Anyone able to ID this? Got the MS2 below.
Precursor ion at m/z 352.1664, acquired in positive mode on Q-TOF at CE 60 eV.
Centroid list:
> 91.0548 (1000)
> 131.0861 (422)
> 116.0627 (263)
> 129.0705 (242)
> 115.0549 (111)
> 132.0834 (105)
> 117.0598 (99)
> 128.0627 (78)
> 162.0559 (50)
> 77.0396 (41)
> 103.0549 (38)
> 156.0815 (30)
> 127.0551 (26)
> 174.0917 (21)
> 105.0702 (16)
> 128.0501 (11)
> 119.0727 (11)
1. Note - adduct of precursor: [M+H]+
2. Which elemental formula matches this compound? C20H21N3O3
3. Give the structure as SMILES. CC1c2ccccc2CCN1C(=O)NCCn1c(=O)oc2ccccc21
